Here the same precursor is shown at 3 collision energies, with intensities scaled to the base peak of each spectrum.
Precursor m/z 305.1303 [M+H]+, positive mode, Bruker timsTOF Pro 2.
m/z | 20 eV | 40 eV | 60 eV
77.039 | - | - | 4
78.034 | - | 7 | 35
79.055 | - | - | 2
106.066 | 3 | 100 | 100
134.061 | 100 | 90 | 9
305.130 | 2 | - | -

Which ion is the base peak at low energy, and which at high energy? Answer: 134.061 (C8H8NO+) and 106.066 (C7H8N+), respectively.
formula: C16H17FN2O3
smiles: c1(OC)cc(OC)c(NC(=O)CCc2ccccn2)cc1F
